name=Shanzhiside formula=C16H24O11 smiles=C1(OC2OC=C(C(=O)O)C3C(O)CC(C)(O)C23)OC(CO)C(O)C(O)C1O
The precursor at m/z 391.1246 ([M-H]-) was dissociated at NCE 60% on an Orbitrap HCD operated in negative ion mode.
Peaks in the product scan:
59.0132 : 100; 71.0132 : 36; 89.0237 : 20; 149.0599 : 19; 85.0288 : 18; 109.0287 : 15; 101.0237 : 14; 121.0651 : 12
